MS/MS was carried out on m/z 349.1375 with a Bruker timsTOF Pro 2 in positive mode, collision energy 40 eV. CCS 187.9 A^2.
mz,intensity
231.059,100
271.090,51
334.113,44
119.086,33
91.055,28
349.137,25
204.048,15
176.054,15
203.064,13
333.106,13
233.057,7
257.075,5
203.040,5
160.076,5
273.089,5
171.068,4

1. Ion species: [M+H]+
2. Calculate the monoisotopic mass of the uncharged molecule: 348.1296
3. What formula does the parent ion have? C21H21N2OS+
4. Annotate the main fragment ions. 334.113 C20H18N2OS+; 271.090 C15H15N2OS+; 231.059 C12H11N2OS+
5. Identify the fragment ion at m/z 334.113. C20H18N2OS+
6. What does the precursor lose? CH3 (a methyl radical) to 334.113, C6H6 (benzene) to 271.090
7. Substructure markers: 91.055 = benzyl/tropylium
8. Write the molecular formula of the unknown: C21H20N2OS
9. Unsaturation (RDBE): 13
10. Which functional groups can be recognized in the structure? lactam, benzene ring, thiazole
11. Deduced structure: CN1C(=O)Cc2cc(-c3csc(C(C)(C)c4ccccc4)n3)ccc21
